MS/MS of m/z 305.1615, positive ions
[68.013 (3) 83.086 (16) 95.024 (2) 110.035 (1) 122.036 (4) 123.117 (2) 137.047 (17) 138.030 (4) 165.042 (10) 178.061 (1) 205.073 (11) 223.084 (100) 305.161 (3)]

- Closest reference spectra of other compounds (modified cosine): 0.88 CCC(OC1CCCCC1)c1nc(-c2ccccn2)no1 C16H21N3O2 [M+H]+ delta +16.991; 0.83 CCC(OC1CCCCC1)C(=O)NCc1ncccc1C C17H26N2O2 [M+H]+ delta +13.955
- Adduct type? [M+H]+
- Formula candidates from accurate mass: C15H20N4O3 (+2.2 ppm), C15H28O2S2 (+3.8 ppm), C9H22F2N4O5 (-5.3 ppm), C12H24N4O3S (-8.8 ppm); 20 CHNOPSFCl formulas within 10 ppm
- MolecularFormula: C15H20N4O3
- PRECURSOR_FORMULA: C15H21N4O3+
- Inferred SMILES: C1CCCC(OC(CC)c2nc(-c3cc(O)ncn3)no2)C1
- Compound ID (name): 6-{5-[1-(cyclohexyloxy)propyl]-1,2,4-oxadiazol-3-yl}pyrimidin-4-ol
- Which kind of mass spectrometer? Bruker timsTOF Pro 2
- CE: 20/40/60 eV combined
- Collision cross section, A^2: 181.2
